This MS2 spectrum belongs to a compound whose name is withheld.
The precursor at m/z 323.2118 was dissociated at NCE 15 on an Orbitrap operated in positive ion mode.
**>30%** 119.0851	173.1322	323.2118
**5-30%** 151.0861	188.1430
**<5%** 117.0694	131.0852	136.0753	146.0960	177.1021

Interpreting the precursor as [M+H]+ gives M = 323.2118 - 1.0073, i.e. 322.2045 Da.
The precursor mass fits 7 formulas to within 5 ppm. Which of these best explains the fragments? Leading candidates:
C21H26N2O 0.0 ppm, 100%
C13H28ClFN6 -0.9 ppm, 1%
C11H24F2N8O +1.3 ppm, 58%
C18H27FN2O2 -3.5 ppm, 100%
C14H23FN8 +4.8 ppm, 92%
Rather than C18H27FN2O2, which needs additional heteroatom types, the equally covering C21H26N2O is selected (0.0 ppm, RDBE 10).
Fragment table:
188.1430 C13H18N+, loss of C8H9NO
173.1322 C13H17+, loss of C8H10N2O
119.0851 C9H11+, loss of C12H16N2O
Which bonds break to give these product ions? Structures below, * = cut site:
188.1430 *N=CC(C)(C)Cc1ccc(CC)cc1
119.0851 *Cc1ccc(CC)cc1
The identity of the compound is CCc1ccc(CC(C)(C)C=NNC(=O)Cc2ccccc2)cc1, formula C21H26N2O.
